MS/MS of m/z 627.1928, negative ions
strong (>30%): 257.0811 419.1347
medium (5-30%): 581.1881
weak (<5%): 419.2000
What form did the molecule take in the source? [M+HCOO]-. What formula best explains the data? C27H34O14. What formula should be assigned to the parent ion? C28H35O16-. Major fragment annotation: 581.1881 C27H33O14-, 419.1347 C21H23O9-, 257.0811 C15H13O4-. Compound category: Stilbenes. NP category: Shikimates and Phenylpropanoids > Stilbenoids. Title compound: Gnetifolin K. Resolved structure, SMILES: COc1cc(C=Cc2cc(O)cc(OC3OC(CO)C(O)C(O)C3O)c2)ccc1OC1OC(CO)C(O)C(O)C1O. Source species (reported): Gnetum gnemon. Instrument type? Orbitrap ID-X. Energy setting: 15% (normalized).
